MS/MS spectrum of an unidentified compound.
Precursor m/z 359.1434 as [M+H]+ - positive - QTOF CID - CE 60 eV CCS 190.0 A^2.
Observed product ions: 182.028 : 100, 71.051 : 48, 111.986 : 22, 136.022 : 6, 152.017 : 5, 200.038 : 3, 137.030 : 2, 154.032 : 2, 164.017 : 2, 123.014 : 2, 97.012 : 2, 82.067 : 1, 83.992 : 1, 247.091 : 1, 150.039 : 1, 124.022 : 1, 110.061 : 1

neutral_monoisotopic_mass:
358.1351
Identify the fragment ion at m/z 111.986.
C4H2NOS+
Empirical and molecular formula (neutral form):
C19H22N2O3S
Unsaturation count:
10
Can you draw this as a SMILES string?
O=C(c1csc(C2CCCO2)n1)N1CCC(Oc2ccccc2)CC1
